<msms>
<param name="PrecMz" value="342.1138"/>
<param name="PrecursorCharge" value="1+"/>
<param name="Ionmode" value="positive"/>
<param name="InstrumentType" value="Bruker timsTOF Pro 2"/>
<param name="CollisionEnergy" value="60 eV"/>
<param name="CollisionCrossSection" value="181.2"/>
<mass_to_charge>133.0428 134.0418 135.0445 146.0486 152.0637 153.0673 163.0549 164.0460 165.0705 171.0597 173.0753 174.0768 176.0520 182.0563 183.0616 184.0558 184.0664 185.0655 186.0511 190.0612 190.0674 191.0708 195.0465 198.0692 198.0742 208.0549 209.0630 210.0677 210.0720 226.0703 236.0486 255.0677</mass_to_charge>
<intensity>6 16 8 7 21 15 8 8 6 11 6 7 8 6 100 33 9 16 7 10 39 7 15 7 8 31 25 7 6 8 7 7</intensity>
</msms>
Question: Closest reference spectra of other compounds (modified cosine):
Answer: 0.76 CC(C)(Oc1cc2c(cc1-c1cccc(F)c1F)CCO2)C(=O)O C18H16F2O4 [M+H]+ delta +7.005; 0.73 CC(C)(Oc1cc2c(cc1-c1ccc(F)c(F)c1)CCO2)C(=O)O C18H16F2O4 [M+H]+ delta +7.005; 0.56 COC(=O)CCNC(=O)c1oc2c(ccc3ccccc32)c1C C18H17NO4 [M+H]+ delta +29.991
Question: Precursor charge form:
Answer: [M+H]+
Question: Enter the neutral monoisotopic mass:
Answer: 341.1063
Question: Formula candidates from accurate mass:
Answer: C19H16FNO4 (+0.5 ppm), C17H16ClN5O (+6.4 ppm), C11H21ClFN5O2S (-6.8 ppm), C9H17ClF5N5O (+6.9 ppm); 73 CHNOPSFCl formulas within 10 ppm
Question: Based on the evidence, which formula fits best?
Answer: C19H16FNO4
Question: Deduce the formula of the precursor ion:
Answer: C19H17FNO4+
Question: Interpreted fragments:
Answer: 208.0549 C14H7FN+; 190.0612 C11H10O3+; 184.0558 C12H7FN+; 183.0616 C13H8F+; 164.0460 C9H8O3+
Question: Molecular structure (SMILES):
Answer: CC(C)(Oc1cc2c(cc1-c1cc(F)cc(C#N)c1)CCO2)C(=O)O
Question: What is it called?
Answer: 2-{[5-(3-cyano-5-fluorophenyl)-2,3-dihydro-1-benzofuran-6-yl]oxy}-2-methylpropanoic acid
